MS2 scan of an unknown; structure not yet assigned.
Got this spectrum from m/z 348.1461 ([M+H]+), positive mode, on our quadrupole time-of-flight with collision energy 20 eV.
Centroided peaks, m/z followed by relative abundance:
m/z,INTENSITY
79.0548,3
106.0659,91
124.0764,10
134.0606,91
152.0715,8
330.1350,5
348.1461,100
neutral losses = H2O (water) to 330.1350
formula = C19H17N5O2
smiles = Cc1ccc(-c2nc(-c3cccc(-n4c(C)c[nH]c4=O)c3)no2)nc1C
